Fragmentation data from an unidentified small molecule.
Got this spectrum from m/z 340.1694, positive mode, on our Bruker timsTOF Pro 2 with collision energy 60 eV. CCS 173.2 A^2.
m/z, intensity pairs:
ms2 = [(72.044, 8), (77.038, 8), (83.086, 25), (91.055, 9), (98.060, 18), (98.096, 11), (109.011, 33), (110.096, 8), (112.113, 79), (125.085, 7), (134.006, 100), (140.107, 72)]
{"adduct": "[M+H]+", "neutral_mass": "339.1617", "precursor_ion": "C16H26N3O3S+", "formula": "C16H25N3O3S", "rdbe": "6", "groups": "amide; tertiary amine; sulfonamide; benzene ring; piperidine", "smiles": "CC1CC(C(=O)N(C)Cc2ccccc2S(N)(=O)=O)CCN1C"}
